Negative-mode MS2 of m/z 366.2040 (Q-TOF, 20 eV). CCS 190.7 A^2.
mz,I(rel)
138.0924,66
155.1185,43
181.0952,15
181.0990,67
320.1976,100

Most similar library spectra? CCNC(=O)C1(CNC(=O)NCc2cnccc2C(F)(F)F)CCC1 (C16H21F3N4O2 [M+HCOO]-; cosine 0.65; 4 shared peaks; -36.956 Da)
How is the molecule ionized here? [M+HCOO]-
Based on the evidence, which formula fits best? C17H27N3O3
Fragmentation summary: 320.1976 C17H26N3O3-; 181.0990 C9H13N2O2-; 155.1185 C8H15N2O-; 138.0924 C8H12NO-
Neutral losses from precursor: CH2O2 (formic acid from the adduct) to 320.1976
Give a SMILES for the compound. Cc1cc(C(C)NC(=O)NCCC(=O)NC2CCCC2)c(C)o1
